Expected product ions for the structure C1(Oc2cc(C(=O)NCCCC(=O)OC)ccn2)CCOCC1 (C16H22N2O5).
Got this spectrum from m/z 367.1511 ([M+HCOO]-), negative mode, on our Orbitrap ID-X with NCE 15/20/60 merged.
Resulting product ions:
m/z  Height
41.998  0.03
44.998  1.00
82.029  0.05
84.045  0.02
93.021  0.03
94.029  0.16
161.071  0.04
177.066  0.02
261.123  0.04
289.119  0.50
321.145  0.35
